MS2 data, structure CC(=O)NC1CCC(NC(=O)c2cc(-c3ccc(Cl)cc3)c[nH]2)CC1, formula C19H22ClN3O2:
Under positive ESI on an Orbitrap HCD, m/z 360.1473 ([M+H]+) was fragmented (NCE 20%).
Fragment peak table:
INTENSE [above 30% of base peak] | 140.1068 178.0417 301.1100
MODERATE [5-30%] | 60.0443 98.0963 157.1334 183.1127 204.0211 360.1470
FAINT [below 5%] | 81.0698 221.0476
